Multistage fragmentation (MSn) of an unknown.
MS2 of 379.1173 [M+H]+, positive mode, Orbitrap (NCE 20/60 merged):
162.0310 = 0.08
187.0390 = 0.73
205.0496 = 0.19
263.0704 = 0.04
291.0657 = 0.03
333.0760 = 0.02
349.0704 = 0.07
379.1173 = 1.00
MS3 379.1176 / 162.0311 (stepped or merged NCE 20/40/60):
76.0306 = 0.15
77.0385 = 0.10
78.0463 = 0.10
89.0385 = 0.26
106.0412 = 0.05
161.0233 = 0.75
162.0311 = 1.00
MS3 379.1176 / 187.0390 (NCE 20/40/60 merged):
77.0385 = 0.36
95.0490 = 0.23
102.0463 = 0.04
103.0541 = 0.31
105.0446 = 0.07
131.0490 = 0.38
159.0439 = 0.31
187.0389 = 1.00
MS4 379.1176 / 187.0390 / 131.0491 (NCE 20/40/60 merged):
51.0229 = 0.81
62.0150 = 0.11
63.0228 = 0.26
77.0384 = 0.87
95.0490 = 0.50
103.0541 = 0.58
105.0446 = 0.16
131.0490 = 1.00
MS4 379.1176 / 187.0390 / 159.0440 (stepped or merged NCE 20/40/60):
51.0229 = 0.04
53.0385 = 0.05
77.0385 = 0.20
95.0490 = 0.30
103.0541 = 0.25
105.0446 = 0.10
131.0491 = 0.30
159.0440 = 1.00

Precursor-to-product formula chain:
C22H19O6+, minus C13H13O3 gives C9H6O3+
C22H19O6+, minus C11H12O3 gives C11H7O3+, minus C2O2 gives C9H7O+
C22H19O6+, minus C11H12O3 gives C11H7O3+, minus CO gives C10H7O2+
formula	C22H18O6
smiles	COc1cc2c(cc1-c1coc3c4c(ccc3c1=O)OC(C)(C)C=C4)OCO2
name	Jamaicin
